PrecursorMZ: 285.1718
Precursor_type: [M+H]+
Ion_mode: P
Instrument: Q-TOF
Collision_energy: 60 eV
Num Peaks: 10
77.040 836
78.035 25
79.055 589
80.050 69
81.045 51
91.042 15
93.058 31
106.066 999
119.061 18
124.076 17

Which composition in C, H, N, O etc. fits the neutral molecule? C16H20N4O
Resolved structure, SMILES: Cc1cnc(C(=O)N2CCCCC2c2cn[nH]c2)c(C)c1
